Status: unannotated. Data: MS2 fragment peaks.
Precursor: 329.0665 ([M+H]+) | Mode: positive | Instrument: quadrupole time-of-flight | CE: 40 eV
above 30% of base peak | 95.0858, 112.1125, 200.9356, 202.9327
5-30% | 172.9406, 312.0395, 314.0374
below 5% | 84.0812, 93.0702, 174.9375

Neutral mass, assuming [M+H]+: 329.0665 - 1.0073 = 328.0592 Da.
Allowing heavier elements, C14H18BrFN2O fits at +1.7 ppm (RDBE 6).
Top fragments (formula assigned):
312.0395 C14H16BrFNO+, loss of ammonia (H3N)
200.9356 C7H3BrFO+, loss of C7H16N2
172.9406 C6H3BrF+, loss of C8H16N2O
112.1125 C7H14N+, loss of C7H5BrFNO
95.0858 C7H11+, loss of C7H8BrFN2O
93.0702 C7H9+, loss of C7H10BrFN2O
84.0812 C5H10N+, loss of C9H9BrFNO; tetrahydropyridinium (piperidine type)
The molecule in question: 1-[1-(3-bromo-5-fluorobenzoyl)piperidin-2-yl]ethan-1-amine (C14H18BrFN2O), SMILES C(C)(N)C1CCCCN1C(=O)c1cc(F)cc(Br)c1.
